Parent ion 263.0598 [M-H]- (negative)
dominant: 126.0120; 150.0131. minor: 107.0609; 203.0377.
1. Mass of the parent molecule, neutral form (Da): 264.0666
2. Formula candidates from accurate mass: C13H13ClN2O2 (+2.0 ppm), C12H13N2O3P (+2.6 ppm), C8H14Cl2N6 (+5.2 ppm), C7H13F4N2O2P (+7.6 ppm), C6H7F3N8O (-9.1 ppm); 32 CHNOPSFCl formulas within 10 ppm
3. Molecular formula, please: C13H13ClN2O2
4. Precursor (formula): C13H12ClN2O2-
5. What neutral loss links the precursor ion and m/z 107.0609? C7H5ClO2
6. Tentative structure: CC(C)c1c(C(=O)O)cnn1-c1ccc(Cl)cc1
7. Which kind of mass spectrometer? Bruker timsTOF Pro 2
8. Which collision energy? 40 eV
9. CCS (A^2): 165.8
